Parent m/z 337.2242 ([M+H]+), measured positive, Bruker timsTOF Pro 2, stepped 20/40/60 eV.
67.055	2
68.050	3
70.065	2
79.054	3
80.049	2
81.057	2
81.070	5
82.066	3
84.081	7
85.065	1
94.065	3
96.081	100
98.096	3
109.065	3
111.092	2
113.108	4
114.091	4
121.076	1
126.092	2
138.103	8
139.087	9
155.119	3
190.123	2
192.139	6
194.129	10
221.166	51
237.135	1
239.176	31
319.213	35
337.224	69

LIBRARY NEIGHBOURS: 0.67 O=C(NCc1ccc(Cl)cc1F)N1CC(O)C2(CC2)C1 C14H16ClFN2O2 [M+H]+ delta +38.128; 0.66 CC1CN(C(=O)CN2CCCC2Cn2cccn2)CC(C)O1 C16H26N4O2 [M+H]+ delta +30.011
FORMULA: C17H28N4O3
PRECURSOR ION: C17H29N4O3+
DIAGNOSTIC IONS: 84.081 = tetrahydropyridinium (piperidine type)
RDBE: 6
SMILES: CCc1nc(CN2CCCC(NC(=O)CC3(O)CCCC3)C2)no1
